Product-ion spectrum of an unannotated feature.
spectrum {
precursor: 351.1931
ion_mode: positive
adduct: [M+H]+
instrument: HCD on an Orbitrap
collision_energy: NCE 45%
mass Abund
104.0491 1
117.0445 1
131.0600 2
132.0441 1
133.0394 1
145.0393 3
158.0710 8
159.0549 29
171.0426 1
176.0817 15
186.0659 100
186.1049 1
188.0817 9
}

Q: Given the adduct [M+H]+, what is the neutral mass? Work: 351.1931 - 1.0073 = 350.1858 Da.
Q: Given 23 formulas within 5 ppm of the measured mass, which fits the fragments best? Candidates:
C19H22N6O +0.9 ppm, 100%
C16H23FN6O2 -2.4 ppm, 100%
C17H27N4O2P -3.8 ppm, 100%
Rather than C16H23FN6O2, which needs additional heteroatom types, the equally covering C19H22N6O is selected (+0.9 ppm, RDBE 12).
Subformula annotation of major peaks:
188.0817 C10H10N3O+, loss of C9H13N3
186.0659 C10H8N3O+, loss of C9H15N3
176.0817 C9H10N3O+, loss of C10H13N3
159.0549 C9H7N2O+, loss of C10H16N4
158.0710 C9H8N3+, loss of C10H15N3O
145.0393 C8H5N2O+, loss of C11H18N4
These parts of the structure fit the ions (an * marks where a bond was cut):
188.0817 *C(=O)c1cccnc1-c1cnn(C)c1
186.0659 *C(=O)c1cccnc1-c1cnn(C)c1
176.0817 *C(=O)N1CCC(c2ccnn2*)CC1
158.0710 *c1cccnc1-c1cnn(C)c1
With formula C19H22N6O, the structure that explains the spectrum is Cn1cc(-c2ncccc2C(=O)N2CCC(c3ccnn3C)CC2)cn1.
